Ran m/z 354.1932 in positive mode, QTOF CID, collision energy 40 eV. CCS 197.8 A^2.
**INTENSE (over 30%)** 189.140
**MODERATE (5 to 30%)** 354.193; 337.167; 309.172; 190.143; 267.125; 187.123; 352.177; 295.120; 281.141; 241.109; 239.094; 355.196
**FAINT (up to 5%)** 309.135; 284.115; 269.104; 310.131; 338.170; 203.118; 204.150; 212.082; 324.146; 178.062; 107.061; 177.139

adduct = [M+H]+
formula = C19H23N5O2
fragments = 337.167 C19H21N4O2+; 309.172 C18H21N4O+; 267.125 C15H15N4O+; 189.140 C12H17N2+; 187.123 C12H15N2+
groups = amide, pyridine, piperidine
smiles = CC1CCN(c2ccc(CNC(=O)c3ccc(C(N)=O)nc3)cn2)CC1
